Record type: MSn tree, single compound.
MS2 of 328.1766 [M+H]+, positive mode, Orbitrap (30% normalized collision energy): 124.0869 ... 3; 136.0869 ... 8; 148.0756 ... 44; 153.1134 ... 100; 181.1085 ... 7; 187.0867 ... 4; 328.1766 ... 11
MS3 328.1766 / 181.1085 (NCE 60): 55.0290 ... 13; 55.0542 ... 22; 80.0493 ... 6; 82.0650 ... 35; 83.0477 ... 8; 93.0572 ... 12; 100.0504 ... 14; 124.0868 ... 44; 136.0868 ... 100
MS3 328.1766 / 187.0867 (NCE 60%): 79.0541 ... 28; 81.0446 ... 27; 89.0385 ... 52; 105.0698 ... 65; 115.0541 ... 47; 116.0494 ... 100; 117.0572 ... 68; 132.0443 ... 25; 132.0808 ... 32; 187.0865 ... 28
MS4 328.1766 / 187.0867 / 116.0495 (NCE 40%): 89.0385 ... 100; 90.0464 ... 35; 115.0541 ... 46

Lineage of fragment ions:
C17H22N5O2+, minus C9H9NO gives C8H13N4O+
C17H22N5O2+, minus C6H11N3O gives C11H11N2O+, minus C3H5NO gives C8H6N+
{"formula": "C17H21N5O2", "smiles": "O=C(NCc1nnc2n1CCCC2)C1NCCOc2ccccc21"}
